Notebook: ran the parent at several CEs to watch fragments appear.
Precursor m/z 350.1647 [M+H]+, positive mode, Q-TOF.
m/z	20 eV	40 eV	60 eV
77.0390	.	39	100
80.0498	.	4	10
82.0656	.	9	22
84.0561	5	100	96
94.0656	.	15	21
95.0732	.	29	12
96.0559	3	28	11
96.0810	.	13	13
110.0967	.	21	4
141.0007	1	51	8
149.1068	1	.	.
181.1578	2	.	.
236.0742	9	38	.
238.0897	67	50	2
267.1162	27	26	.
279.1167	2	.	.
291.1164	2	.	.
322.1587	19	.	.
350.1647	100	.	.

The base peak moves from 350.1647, C16H24N5O2S+, at the lowest energy to 77.0390, C6H5+, at the highest.
Fragment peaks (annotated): 267.1162 C13H19N2O2S+, 238.0897 C12H16NO2S+, 236.0742 C12H14NO2S+, 141.0007 C6H5O2S+, 110.0967 C7H12N+, 96.0810 C6H10N+, 96.0559 C4H6N3+, 95.0732 C6H9N+. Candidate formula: C16H23N5O2S. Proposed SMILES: Cn1nncc1CNCC1CCN(S(=O)(=O)c2ccccc2)CC1. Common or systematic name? {[1-(benzenesulfonyl)piperidin-4-yl]methyl}[(1-methyl-1H-1,2,3-triazol-5-yl)methyl]amine.
